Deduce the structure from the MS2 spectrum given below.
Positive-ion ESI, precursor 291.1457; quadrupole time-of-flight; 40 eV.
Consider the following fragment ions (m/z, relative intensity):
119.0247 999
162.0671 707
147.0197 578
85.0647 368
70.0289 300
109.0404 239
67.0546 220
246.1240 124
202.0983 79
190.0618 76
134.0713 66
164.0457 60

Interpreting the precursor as [M+H]+ gives M = 291.1457 - 1.0073, i.e. 290.1384 Da.
Searched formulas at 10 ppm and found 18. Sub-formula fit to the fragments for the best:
C14H18N4O3 +1.8 ppm, 84%
C9H19ClN8O +4.8 ppm, 27%
C8H19N8O2P +5.4 ppm, 25%
Assigned: C14H18N4O3; ppm error +1.8; rings + double bonds 8.
Peak-by-peak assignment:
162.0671 C8H8N3O+, loss of C6H11NO2
147.0197 C7H3N2O2+, loss of C7H16N2O
119.0247 C6H3N2O+, loss of C8H16N2O2
109.0404 C5H5N2O+, loss of C9H14N2O2
85.0647 C5H9O+, loss of C9H10N4O2
70.0289 C3H4NO+, loss of C11H15N3O2
67.0546 C5H7+, loss of C9H12N4O3
Suggested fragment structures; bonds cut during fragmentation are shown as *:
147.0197 *C(=O)Nc1ccc(C(*)=O)nc1
119.0247 *c1ccc(C(N)=O)nc1
67.0546 *CC1(C*)CC1
This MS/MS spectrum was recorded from NC(=O)c1ccc(NC(=O)N2CCOCC3(CC3)C2)cn1, which has the formula C14H18N4O3.
